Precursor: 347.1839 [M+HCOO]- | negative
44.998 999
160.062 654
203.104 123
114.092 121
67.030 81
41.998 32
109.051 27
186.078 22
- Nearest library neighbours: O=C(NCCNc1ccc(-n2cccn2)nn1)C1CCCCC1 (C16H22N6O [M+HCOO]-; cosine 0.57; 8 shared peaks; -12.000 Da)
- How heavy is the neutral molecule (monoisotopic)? 302.1855
- Determine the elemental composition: C15H22N6O
- Assign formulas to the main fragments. 203.104 C9H11N6-, 114.092 C6H12NO-, 67.030 C3H3N2-
- Characteristic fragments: 41.998 = cyanate
- Resolved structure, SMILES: CCC(CC)C(=O)NCCNc1ccc(-n2cccn2)nn1
- Instrument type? Orbitrap ID-X
- Which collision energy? 60% (normalized)
